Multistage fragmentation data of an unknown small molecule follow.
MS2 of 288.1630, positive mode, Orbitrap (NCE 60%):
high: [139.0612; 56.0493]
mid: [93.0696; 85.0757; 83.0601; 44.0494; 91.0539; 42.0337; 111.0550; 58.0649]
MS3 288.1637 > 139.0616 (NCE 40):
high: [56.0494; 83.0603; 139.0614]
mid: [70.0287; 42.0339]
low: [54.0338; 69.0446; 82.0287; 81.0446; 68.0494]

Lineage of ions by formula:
C12H20F2N5O+ -(C7H13F2N)-> C5H7N4O+
ADDUCT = [M+H]+
FORMULA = C12H19F2N5O
SMILES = Cc1c(NC(=O)NCC2CCCCC2(F)F)nnn1C
